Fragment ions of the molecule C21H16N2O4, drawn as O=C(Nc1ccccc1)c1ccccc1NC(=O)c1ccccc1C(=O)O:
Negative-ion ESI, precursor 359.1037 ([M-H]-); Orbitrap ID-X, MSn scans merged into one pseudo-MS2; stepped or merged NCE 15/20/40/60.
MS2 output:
      m/z INTENSITY     label
=============================
 341.0933         6 C21H13N2O3-
 315.1136         4 C20H15N2O2-
 297.1018         9 C20H13N2O-
 211.0870       100 C13H11N2O-
 193.0762        46  C13H9N2-
 168.0811         6  C12H10N-
 166.0655        12   C12H8N-
  92.0501        68    C6H6N-
  41.9982        22      CNO-
